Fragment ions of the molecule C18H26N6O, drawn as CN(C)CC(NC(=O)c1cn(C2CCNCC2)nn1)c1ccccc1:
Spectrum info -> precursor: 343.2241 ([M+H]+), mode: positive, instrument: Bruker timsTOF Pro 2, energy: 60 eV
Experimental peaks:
strong (>30%): 132.0816 [C9H10N+] 133.0892 [C9H11N+] 148.1125 [C10H14N+]
medium (5-30%): 91.0545 [C7H7+] 103.0544 [C8H7+] 104.0620 [C8H8+] 105.0701 [C8H9+] 120.0812 [C8H10N+]
CCS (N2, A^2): 194.9
